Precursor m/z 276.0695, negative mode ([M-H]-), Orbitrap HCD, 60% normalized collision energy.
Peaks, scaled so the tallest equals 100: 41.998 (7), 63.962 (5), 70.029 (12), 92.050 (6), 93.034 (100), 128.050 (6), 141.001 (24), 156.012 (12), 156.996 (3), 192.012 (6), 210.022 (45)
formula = C14H15NO3S
groups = amide; sulfonamide; benzene ring
smiles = O=C(NS(=O)(=O)c1ccccc1)C1CC2C=CC1C2
